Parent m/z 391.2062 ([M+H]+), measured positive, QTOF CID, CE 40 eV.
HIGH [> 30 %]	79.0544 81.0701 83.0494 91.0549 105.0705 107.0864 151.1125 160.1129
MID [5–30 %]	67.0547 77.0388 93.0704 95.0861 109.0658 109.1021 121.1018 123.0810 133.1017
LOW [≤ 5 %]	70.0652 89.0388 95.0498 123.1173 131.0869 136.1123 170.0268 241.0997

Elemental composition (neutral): C21H30N2O3S. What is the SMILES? O=S(=O)(c1ccc(CNC2C3CCOC3C23CCCC3)cc1)N1CCCC1.
